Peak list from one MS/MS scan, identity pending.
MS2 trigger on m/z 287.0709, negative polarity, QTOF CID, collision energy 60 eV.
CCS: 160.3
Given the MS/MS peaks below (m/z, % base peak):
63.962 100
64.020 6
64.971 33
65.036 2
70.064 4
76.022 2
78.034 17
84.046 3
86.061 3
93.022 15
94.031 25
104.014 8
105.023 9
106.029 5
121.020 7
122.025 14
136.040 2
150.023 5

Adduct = [M-H]-
Neutral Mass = 288.0780
Precursor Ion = C11H15N2O5S-
Formula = C11H16N2O5S
Groups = phenol, methoxy, aniline nitrogen, sulfonamide, benzene ring, morpholine
Smiles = C1CN(S(=O)(=O)Nc2cccc(OC)c2O)CCO1
